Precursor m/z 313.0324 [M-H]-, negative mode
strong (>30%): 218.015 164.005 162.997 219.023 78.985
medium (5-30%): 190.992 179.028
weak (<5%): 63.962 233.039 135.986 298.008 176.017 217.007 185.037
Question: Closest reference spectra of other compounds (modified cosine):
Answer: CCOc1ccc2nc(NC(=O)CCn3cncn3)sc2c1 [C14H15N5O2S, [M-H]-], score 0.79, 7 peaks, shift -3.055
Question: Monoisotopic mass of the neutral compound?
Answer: 314.0395
Question: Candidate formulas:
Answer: C12H14N2O4S2 (+0.6 ppm), C8H2F4N10 (-1.0 ppm), C7H6F4N6O4 (+3.2 ppm), C14H15ClO4S (+5.5 ppm), C8H7F5N6S (+7.5 ppm); 88 CHNOPSFCl formulas within 10 ppm
Question: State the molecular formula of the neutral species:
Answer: C12H14N2O4S2
Question: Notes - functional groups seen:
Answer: amide; sulfone; methoxy; benzene ring; thiazole
Question: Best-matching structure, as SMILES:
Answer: COc1ccc2nc(NC(=O)CCS(C)(=O)=O)sc2c1
Question: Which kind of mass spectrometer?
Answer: Bruker timsTOF Pro 2
Question: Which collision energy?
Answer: 40 eV
Question: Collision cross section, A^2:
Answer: 171.6
